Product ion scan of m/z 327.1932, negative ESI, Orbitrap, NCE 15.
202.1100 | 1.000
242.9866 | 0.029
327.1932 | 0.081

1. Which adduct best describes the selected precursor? [M-H]-
2. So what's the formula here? C17H24N6O
3. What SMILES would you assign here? CC1CCCC1NC(=O)N1CCC(Nc2ccc3nccn3n2)C1
